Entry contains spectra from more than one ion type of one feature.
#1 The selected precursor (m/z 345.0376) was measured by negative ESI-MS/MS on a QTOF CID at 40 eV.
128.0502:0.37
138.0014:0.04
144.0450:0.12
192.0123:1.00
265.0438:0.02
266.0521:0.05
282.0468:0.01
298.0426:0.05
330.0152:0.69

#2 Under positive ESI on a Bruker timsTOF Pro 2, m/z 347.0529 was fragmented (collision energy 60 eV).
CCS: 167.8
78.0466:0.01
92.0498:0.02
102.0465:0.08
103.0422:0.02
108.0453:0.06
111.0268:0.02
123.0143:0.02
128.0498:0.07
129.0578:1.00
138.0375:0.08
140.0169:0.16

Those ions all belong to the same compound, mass 346.0449 from 345.0376 as [M-H]-; 346.0456 from 347.0529 as [M+H]+.
1. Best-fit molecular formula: C16H14N2O3S2
2. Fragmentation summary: from the [M-H]- precursor, 330.0152 C15H10N2O3S2-, 266.0521 C15H10N2OS-, 192.0123 C9H6NO2S-, 138.0014 C6H4NOS-, 128.0502 C9H6N-
3. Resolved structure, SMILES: CS(=O)c1ccc(NS(=O)(=O)c2ccc3ncccc3c2)cc1
